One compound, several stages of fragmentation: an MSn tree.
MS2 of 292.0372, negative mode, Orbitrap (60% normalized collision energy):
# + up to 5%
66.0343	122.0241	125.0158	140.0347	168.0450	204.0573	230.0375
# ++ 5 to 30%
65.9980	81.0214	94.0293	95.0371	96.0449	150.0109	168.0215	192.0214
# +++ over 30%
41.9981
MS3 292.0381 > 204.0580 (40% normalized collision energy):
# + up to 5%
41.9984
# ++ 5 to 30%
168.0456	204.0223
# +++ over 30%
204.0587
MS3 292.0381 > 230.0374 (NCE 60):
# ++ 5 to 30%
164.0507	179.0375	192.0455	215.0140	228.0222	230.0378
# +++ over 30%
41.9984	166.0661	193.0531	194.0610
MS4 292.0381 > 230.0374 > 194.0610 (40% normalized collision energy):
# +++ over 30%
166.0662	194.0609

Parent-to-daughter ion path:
C14H11ClNO4- -(C2O4)-> C12H11ClN-
C14H11ClNO4- -(CH2O3)-> C13H9ClNO- -(ClH)-> C13H8NO-
adduct	[M-H]-
formula	C14H12ClNO4
smiles	Cc1cc(Cl)ccc1C(=O)NCc1ccc(C(=O)O)o1
